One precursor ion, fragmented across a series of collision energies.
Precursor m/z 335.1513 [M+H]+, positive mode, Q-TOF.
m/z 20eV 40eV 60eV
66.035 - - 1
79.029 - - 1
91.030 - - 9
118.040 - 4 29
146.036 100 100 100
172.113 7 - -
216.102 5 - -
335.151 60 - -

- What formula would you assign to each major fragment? 146.036 C7H4N3O+, 118.040 C6H4N3+
- Give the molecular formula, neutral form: C19H18N4O2
- Annotation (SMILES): c12ccccc1COC21CCCN(C(=O)c2cnn3cccnc23)C1
